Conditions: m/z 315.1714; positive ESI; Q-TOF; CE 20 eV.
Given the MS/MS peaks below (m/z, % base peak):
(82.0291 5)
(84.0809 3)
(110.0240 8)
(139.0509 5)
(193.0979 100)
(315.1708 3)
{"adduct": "[M+H]+", "diagnostic_ions": "84.0809 = tetrahydropyridinium (piperidine type)", "formula": "C18H22N2O3", "groups": "amide, benzene ring, piperidine", "smiles": "Cc1ccc(C)c(OC2CCN(C(=O)c3cc(C)no3)CC2)c1"}
